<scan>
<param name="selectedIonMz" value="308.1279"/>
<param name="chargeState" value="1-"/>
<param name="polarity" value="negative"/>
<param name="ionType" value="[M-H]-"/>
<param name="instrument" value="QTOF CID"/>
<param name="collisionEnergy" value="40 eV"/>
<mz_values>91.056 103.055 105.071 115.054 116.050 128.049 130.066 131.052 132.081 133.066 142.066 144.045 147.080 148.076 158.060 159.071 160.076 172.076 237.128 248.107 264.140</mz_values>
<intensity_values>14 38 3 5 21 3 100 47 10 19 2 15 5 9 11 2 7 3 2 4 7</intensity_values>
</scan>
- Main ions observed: 131.052 C9H7O-; 130.066 C9H8N-; 103.055 C8H7-
- The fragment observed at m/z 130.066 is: C9H8N-
- Suggest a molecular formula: C19H19NO3
- What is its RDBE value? 11
- Chemical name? 4-{3-[(1S)-1-methyl-2,3-dihydro-1H-isoindol-2-yl]-3-oxopropyl}benzoic acid
- Any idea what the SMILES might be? CC1c2ccccc2CN1C(=O)CCc1ccc(C(=O)O)cc1
